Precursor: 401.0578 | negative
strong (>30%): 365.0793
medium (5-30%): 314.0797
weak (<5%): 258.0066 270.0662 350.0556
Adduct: [M+Cl]-
Neutral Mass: 366.0884
Candidate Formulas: C19H15ClN4O2 (+0.1 ppm), C17H19O7P (+4.3 ppm), C15H8F2N10 (-4.8 ppm); 77 CHNOPSFCl formulas within 5 ppm
Formula: C19H15ClN4O2
Neutral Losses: ClH (hydrogen chloride) to 365.0793
Rdbe: 14
Class: Indoles and derivatives / Pyridoindoles
Smiles: Clc1cc2c([nH]c3cnccc32)c(NC(=O)c2cccnc2C)c1OC
Instrument: Orbitrap ID-X, MSn scans merged into one pseudo-MS2
Collision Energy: NCE 15/20/40/60 merged
